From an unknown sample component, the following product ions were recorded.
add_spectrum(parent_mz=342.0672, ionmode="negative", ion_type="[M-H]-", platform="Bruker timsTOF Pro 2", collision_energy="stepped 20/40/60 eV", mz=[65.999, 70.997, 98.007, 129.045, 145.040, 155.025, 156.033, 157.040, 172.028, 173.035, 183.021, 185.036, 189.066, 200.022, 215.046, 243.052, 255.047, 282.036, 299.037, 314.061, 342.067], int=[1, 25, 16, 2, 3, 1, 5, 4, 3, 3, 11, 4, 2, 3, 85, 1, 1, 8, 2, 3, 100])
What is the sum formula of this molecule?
C15H13N5O3S
Structural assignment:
COC(=O)c1cn(-c2cccc(NC(=O)c3scnc3C)c2)nn1
What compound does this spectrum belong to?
methyl 1-[3-(4-methyl-1,3-thiazole-5-amido)phenyl]-1H-1,2,3-triazole-4-carboxylate
